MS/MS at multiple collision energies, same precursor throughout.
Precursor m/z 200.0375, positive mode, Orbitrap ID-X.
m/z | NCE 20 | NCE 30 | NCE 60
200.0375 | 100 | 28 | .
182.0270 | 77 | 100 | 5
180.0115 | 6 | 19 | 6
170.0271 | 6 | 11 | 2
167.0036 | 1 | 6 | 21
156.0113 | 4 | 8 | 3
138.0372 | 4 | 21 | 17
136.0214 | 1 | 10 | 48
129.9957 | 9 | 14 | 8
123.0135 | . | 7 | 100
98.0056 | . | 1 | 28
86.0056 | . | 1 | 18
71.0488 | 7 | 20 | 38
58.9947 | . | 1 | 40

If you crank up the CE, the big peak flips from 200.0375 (C8H10NO3S+) to 123.0135 (C6H5NS+).
{"adduct": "[M+H]+", "formula": "C8H9NO3S", "smiles": "O=C(O)c1cnc(C2CCCO2)s1"}
